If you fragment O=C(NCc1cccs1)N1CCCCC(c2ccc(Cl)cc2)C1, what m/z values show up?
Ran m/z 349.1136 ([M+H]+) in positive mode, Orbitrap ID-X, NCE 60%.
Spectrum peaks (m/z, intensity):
pico m/z 236.0838, int. 0.60 / pico m/z 218.0732, int. 0.19 / pico m/z 183.1043, int. 0.17 / pico m/z 151.0309, int. 0.19 / pico m/z 125.0152, int. 1.00 / pico m/z 98.0600, int. 0.14 / pico m/z 97.0106, int. 0.65 / pico m/z 70.0650, int. 0.16
